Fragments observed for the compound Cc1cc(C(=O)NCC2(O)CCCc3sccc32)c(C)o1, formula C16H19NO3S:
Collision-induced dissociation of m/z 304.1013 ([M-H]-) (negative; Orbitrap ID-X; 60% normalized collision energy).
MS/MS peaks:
41.998 | 95.8
94.029 | 71.6
95.050 | 100.0
